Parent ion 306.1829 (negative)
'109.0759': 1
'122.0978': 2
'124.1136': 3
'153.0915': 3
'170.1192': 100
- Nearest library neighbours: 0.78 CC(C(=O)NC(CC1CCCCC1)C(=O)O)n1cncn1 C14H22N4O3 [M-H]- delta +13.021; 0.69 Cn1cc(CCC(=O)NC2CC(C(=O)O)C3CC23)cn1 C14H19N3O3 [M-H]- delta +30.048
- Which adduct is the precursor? [M-H]-
- Predicted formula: C16H25N3O3
- Annotate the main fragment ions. 170.1192 C9H16NO2-
- Structure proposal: Cc1n[nH]c(C)c1CC(=O)NC(CC1CCCCC1)C(=O)O
- Which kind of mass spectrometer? Bruker timsTOF Pro 2
- Energy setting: 60 eV
- CCS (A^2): 179.6
